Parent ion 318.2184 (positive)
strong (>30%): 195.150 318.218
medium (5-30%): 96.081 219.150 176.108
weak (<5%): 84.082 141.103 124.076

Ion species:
[M+H]+
Possible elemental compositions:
C15H28FN3O3 (-1.1 ppm), C18H27N3O2 (+2.5 ppm), C13H28ClN7 (+5.2 ppm), C15H28F5N (-9.7 ppm); 12 CHNOPSFCl formulas within 10 ppm
Elemental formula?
C18H27N3O2
Resolved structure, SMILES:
COc1ccccc1NC1CCN(CC(=O)N(C)C2CC2)CC1
What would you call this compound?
N-cyclopropyl-2-{4-[(2-methoxyphenyl)amino]piperidin-1-yl}-N-methylacetamide
MS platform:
Bruker timsTOF Pro 2
Which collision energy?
20 eV
CCS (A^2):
180.2
